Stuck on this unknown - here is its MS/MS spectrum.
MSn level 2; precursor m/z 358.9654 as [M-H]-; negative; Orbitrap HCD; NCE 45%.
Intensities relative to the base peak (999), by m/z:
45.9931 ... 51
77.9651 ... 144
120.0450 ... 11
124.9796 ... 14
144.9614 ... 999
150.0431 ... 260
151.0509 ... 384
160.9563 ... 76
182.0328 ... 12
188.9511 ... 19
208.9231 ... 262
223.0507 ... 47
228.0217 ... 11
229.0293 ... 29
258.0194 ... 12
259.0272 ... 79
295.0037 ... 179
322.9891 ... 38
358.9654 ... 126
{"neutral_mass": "359.9738", "precursor_ion": "C13H9Cl2N2O4S-", "fragments": "322.9891 C13H8ClN2O4S-; 208.9231 C6H3Cl2O2S-; 151.0509 C7H7N2O2-; 150.0431 C7H6N2O2-; 144.9614 C6H3Cl2-; 77.9651 NO2S-; 45.9931 NO2-", "neutral_losses": "ClH (hydrogen chloride) to 322.9891", "formula": "C13H10Cl2N2O4S", "rdbe": "9", "class": "Benzenoids > Benzene and substituted derivatives > Sulfanilides", "groups": "aniline nitrogen; nitro; sulfonamide; benzene ring; aryl chloride", "smiles": "c1(Cl)ccc(Cl)c(S(=O)(=O)Nc2ccc([N+](=O)[O-])cc2C)c1"}
